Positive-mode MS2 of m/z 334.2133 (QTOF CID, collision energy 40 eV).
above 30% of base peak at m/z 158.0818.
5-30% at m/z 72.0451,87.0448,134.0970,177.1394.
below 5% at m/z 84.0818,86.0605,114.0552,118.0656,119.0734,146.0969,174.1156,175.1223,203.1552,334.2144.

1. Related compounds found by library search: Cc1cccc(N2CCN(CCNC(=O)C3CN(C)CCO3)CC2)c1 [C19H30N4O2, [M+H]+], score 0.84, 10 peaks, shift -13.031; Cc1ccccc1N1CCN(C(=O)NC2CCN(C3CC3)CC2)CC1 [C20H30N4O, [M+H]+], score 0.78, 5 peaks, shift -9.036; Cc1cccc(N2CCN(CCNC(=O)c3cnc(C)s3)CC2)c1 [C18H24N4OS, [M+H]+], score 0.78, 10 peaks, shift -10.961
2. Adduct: [M+H]+
3. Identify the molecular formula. C18H27N3O3
4. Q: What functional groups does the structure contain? amide; tertiary amine; aniline nitrogen; benzene ring; piperazine
5. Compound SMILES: Cc1cccc(N2CCN(CCNC(=O)C3COCCO3)CC2)c1
